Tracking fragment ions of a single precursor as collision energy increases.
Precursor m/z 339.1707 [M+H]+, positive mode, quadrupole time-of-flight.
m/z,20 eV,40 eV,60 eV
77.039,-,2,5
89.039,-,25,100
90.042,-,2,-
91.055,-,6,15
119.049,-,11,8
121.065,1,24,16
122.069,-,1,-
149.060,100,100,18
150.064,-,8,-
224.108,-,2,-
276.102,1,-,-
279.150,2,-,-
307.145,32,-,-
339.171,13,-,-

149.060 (C9H9O2+) dominates at low energy and 89.039 (C7H5+) at high energy.
Formula: C20H22N2O3
Smiles: COCc1cccc(C(=O)N(C)C2CCN(c3ccccc3)C2=O)c1
